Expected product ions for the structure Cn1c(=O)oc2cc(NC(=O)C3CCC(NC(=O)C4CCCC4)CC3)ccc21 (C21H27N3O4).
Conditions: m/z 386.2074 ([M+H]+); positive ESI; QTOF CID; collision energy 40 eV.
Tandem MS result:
273.1272;14 272.1403;19 [C15H18N3O2+] 191.0463;5 [C9H7N2O3+] 165.0665;4 [C8H9N2O2+] 163.0509;11 [C8H7N2O2+] 126.0917;100 [C7H12NO+] 83.0860;3 [C6H11+] 81.0702;3 [C6H9+]
